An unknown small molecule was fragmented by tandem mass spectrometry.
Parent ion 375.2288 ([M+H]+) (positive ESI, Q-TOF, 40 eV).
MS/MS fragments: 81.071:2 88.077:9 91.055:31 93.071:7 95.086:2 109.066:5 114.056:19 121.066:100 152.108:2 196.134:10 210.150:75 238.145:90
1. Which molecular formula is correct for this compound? C21H30N2O4
2. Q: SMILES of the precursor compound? COc1ccccc1CNC(=O)CC1(CC(=O)N2CCOCC2)CCCC1
